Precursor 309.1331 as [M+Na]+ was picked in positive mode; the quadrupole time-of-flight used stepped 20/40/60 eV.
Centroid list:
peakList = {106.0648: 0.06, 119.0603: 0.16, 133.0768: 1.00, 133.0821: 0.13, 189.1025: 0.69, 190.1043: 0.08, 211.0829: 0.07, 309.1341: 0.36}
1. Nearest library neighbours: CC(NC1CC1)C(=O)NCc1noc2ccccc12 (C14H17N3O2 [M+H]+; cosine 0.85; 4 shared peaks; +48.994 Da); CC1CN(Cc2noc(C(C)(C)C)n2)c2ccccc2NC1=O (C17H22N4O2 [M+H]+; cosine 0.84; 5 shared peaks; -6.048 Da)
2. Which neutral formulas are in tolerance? C15H18N4O2 (+3.2 ppm), C7H23ClN8S (-5.6 ppm), C10H19ClN8 (+6.1 ppm), C8H15FN10O (+8.5 ppm); 22 CHNOPSFCl formulas within 10 ppm
3. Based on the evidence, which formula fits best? C15H18N4O2
4. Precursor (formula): C15H18N4NaO2+
5. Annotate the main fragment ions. 189.1025 C11H13N2O+; 133.0768 C8H9N2+; 119.0603 C7H7N2+; 106.0648 C7H8N+
6. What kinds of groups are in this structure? lactam, aniline nitrogen, benzene ring
7. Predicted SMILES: CCc1nc(CN2CC(C)C(=O)Nc3ccccc32)no1
